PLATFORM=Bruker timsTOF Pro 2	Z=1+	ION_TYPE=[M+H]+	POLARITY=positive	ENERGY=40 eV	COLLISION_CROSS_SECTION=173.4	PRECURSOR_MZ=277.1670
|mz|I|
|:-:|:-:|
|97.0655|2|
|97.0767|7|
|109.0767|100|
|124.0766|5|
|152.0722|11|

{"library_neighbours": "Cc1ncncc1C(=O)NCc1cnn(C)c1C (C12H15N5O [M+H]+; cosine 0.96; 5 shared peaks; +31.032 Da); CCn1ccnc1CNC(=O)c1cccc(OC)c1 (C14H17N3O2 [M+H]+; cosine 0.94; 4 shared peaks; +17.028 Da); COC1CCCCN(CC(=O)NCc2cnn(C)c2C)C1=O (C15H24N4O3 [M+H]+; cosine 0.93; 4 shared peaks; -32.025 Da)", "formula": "C14H20N4O2", "smiles": "Cc1c(CNC(=O)c2ncoc2C(C)(C)C)cnn1C"}
